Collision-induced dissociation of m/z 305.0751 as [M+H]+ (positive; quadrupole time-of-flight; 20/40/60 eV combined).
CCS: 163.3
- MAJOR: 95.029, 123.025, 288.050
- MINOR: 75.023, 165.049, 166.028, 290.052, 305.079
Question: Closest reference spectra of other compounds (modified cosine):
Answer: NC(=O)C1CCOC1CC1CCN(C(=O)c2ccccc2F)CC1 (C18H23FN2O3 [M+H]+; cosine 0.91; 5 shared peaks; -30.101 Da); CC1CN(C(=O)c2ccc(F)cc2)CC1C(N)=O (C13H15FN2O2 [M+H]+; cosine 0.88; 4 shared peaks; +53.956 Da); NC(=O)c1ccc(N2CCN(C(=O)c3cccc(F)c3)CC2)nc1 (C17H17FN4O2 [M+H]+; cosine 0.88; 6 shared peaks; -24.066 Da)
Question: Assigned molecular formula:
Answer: C15H13FN2O2S
Question: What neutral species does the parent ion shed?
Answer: H3N (ammonia) to 288.050
Question: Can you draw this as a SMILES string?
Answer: O=C(Nc1sc2c(c1C(N)=O)CCC2)c1ccccc1F
Question: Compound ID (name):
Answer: 2-(2-fluorobenzamido)-4H,5H,6H-cyclopenta[b]thiophene-3-carboxamide
